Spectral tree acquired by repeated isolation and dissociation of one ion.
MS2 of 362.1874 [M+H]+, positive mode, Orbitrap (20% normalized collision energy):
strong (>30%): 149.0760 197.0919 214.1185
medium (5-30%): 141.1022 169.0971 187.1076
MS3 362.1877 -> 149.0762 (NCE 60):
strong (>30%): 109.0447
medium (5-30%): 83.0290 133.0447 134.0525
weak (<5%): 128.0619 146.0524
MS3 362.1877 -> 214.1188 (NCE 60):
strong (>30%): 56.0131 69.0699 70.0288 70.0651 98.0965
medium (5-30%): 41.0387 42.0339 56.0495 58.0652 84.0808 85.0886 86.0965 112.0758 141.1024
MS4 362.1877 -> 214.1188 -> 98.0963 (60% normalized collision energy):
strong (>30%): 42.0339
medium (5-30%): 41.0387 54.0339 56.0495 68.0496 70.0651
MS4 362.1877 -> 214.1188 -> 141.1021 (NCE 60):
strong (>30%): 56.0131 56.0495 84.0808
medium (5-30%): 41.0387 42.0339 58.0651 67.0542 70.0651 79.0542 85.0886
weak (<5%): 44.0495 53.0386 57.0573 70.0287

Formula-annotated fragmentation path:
C19H25FN3O3+ -(C9H15N3O3)-> C10H10F+
C19H25FN3O3+ -(C10H9F)-> C9H16N3O3+ -(C3H4N2O3)-> C6H12N+
C19H25FN3O3+ -(C10H9F)-> C9H16N3O3+ -(C2H3NO2)-> C7H13N2O+
Question: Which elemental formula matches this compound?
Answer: C19H24FN3O3
Question: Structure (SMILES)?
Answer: CCC1(CC)NC(=O)N(CC(=O)NC2CCCc3ccc(F)cc32)C1=O
